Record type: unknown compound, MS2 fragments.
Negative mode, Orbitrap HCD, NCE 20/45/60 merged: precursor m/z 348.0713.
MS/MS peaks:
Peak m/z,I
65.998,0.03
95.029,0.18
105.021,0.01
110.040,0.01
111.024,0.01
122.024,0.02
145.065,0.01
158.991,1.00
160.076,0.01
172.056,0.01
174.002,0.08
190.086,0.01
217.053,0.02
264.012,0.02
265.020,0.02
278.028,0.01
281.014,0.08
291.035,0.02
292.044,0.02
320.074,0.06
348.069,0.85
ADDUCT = [M-H]-
FORMULA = C17H16FNO4S
SMILES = O=S(=O)(Nc1ccc2c(c1)OC1(CCCC1)O2)c1ccc(F)cc1
NAME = 4-fluoro-N-(spiro[1,3-benzodioxole-2,1'-cyclopentan]-5-yl)benzenesulfonamide
